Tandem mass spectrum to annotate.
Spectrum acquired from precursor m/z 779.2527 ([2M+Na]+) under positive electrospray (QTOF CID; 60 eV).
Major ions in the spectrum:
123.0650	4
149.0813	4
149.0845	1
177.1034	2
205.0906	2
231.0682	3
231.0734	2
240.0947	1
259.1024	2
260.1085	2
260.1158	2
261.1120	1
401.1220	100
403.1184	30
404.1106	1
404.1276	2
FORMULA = C17H22ClF3N2O2
SMILES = Cc1cc(Cl)ccc1OC(C)C(=O)N1CCCN(CC(F)(F)F)CC1
